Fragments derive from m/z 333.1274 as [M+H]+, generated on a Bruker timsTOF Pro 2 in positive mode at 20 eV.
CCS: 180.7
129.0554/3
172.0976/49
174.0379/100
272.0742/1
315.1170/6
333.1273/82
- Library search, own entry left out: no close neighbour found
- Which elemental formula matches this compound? C17H20N2O3S
- Annotate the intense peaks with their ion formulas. 315.1170 C17H19N2O2S+; 174.0379 C10H8NS+; 172.0976 C8H14NO3+; 129.0554 C6H9O3+
- SMILES: COCC1(C(=O)O)CCN(Cc2ncc(-c3ccccc3)s2)C1
